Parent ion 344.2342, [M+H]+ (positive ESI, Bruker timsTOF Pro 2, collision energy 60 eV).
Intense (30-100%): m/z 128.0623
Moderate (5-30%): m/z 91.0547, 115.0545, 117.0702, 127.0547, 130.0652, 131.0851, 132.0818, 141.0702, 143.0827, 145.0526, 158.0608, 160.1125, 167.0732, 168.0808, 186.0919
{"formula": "C20H29N3O2", "groups": "tertiary amine, urea, benzene ring", "smiles": "CN(C)C1(CNC(=O)N2CCC=C(c3ccccc3)C2)CCOCC1", "name": "N-{[4-(dimethylamino)oxan-4-yl]methyl}-5-phenyl-1,2,3,6-tetrahydropyridine-1-carboxamide"}
